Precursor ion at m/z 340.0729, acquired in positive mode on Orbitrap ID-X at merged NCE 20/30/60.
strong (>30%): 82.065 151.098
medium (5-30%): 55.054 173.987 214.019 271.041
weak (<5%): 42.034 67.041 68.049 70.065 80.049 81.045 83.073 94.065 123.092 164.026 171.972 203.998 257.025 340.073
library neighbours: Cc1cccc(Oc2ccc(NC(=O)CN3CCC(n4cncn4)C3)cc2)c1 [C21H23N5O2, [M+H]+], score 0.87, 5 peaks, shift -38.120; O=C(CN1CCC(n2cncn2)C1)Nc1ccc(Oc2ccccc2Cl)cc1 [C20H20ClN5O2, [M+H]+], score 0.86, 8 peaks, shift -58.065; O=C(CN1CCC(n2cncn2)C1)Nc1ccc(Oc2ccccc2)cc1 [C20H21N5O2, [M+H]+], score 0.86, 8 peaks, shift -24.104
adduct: [M+H]+
formula: C14H15Cl2N5O
fragments: 271.041 C12H13Cl2N2O+; 173.987 C7H6Cl2N+; 151.098 C7H11N4+; 82.065 C5H8N+; 55.054 C4H7+
smiles: O=C(CN1CCC(n2ccnn2)C1)Nc1ccc(Cl)cc1Cl
